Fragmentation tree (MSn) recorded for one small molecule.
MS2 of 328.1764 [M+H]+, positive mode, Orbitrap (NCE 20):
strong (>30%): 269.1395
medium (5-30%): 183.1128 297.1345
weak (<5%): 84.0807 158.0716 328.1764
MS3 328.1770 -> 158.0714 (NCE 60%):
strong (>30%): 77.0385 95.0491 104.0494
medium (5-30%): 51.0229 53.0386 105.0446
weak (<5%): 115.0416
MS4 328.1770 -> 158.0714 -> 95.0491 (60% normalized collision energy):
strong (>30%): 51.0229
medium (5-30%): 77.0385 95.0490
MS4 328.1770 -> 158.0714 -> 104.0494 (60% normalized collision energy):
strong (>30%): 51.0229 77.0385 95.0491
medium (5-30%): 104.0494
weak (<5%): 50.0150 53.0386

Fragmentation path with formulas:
C17H22N5O2+ -(C8H14N2O2)-> C9H8N3+ -(C2H2N2)-> C7H6N+
1. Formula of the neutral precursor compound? C17H21N5O2
2. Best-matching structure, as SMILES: CNC(=O)C1CCCCN1C(=O)Cn1cnc(-c2ccccc2)n1
